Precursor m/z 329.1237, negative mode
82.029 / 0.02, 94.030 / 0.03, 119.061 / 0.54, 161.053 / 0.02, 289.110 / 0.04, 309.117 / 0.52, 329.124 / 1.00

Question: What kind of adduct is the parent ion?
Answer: [M-H]-
Question: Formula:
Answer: C14H17F3N4O2
Question: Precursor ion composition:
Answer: C14H16F3N4O2-
Question: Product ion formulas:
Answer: 309.117 C14H15F2N4O2-, 289.110 C14H14FN4O2-, 119.061 C7H7N2-
Question: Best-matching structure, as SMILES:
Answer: O=C1CN(C(=O)C2CCCc3[nH]ncc32)CCN1CC(F)(F)F
Question: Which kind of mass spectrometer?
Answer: Bruker timsTOF Pro 2
Question: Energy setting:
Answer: 20/40/60 eV combined
Question: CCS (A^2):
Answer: 172.3
